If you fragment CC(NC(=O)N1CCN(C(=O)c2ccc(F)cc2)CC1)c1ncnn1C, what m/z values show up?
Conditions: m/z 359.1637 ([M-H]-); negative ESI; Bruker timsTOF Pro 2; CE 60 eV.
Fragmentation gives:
strong (>30%):
95.0303
medium (5-30%):
137.0412 162.0357 164.0536
weak (<5%):
82.0406 138.0394 150.0341 150.0387
